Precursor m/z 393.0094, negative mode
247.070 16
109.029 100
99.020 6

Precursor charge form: [M-H]-. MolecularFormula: C16H15BrN2O5. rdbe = 10. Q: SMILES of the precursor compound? O=C(CNC(=O)c1ccc(Br)o1)NCC1COc2ccccc2O1. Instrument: Bruker timsTOF Pro 2. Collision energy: 20 eV. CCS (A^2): 186.4.
